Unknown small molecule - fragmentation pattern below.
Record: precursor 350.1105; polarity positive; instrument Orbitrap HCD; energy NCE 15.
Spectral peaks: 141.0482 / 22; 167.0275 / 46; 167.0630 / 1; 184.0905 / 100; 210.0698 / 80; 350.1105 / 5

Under [M+H]+, neutral M equals 350.1105 - 1.0073 = 349.1032 Da.
5 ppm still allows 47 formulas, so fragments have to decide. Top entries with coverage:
C15H19N5OS2 +0.3 ppm, 100%
C13H23Cl2F2NO3 +2.6 ppm, 100%
C12H20FN5O2S2 -2.9 ppm, 100%
Tied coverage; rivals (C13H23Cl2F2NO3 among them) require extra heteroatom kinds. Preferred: C15H19N5OS2, +0.3 ppm, RDBE 9.
Assign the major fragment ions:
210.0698 C9H12N3OS+, loss of C6H8N2S
184.0905 C8H14N3S+, loss of C7H6N2OS
167.0275 C7H7N2OS+, loss of C8H13N3S
141.0482 C6H9N2S+, loss of C9H11N3OS
Hence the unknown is O=C(Nc1nc(C2CC2)cs1)NC1CCN(c2nccs2)CC1, corresponding to C15H19N5OS2.
